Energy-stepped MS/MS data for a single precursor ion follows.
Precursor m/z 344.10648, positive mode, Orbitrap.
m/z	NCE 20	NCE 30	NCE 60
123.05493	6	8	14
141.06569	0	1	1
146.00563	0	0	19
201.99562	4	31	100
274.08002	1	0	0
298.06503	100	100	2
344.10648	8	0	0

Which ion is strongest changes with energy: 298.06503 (C15H12N3O2S+) at the low end, 201.99562 (C10H4NO2S+) at the high end.
- Adduct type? [M+H]+
- Fragment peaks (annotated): 298.06503 C15H12N3O2S+, 201.99562 C10H4NO2S+, 146.00563 C8H4NS+, 123.05493 C6H7N2O+
- Candidate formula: C17H17N3O3S
- Candidate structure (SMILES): CCOC(=O)c1c(NC(=O)c2c(C)cnn2C)sc2ccccc12
